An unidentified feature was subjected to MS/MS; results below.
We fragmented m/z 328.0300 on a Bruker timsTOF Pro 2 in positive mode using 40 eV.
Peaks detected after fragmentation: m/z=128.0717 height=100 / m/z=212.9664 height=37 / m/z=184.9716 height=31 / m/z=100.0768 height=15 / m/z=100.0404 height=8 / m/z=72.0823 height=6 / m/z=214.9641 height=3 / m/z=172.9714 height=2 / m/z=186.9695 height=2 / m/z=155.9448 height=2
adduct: [M+H]+
formula: C12H14BrN3O3
smiles: CN(CC(=O)Nc1ccc(Br)cn1)C1CCOC1=O
name: N-(5-bromopyridin-2-yl)-2-[methyl(2-oxooxolan-3-yl)amino]acetamide
